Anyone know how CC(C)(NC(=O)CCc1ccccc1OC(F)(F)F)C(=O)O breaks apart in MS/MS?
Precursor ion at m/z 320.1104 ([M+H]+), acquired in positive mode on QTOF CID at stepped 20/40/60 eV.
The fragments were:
77.039(25) [C6H5+] 83.030(4) 103.055(60) 104.072(100) [C4H10NO2+] 109.046(27) 123.061(15) 149.041(6) 169.047(4) 175.038(12) 189.053(68) [C9H8F3O+] 217.048(9) [C10H8F3O2+] 274.105(4) [C13H15F3NO2+]
Ion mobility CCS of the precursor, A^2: 161.8
